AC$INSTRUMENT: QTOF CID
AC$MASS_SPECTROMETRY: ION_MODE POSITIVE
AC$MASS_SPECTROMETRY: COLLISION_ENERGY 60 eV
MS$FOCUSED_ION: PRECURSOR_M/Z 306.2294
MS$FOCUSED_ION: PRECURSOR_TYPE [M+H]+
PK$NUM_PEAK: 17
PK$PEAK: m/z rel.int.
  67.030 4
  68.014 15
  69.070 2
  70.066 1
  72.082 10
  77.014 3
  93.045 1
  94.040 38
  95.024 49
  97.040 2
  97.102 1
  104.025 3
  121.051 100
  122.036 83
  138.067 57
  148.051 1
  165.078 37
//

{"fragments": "165.078 C7H9N4O+, 122.036 C5H4N3O+, 121.051 C5H5N4+, 104.025 C5H2N3+, 94.040 C4H4N3+, 72.082 C4H10N+", "formula": "C16H27N5O", "groups": "amide, tertiary amine, aniline nitrogen, pyrimidine", "smiles": "CN(C)CCN(CC1CCCCC1)C(=O)c1cncnc1N"}
